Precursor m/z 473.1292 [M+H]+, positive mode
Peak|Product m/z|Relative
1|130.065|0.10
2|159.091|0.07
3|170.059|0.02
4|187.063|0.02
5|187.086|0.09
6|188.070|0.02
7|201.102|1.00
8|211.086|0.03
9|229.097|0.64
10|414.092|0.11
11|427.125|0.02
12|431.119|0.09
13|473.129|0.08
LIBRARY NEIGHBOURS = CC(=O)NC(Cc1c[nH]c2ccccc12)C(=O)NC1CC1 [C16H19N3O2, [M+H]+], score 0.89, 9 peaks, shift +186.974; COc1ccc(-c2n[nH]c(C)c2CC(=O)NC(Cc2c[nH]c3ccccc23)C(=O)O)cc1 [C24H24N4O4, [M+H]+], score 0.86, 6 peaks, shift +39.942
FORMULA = C22H18F6N2O3
FRAGMENTS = 431.119 C20H17F6N2O2+, 414.092 C20H14F6NO2+, 229.097 C13H13N2O2+, 201.102 C12H13N2O+, 130.065 C9H8N+
SMILES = c1ccc2c(CC(NC(C)=O)C(=O)OCc3cc(C(F)(F)F)cc(C(F)(F)F)c3)c[nH]c2c1
INSTRUMENT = Orbitrap ID-X
COLLISION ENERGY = NCE 15
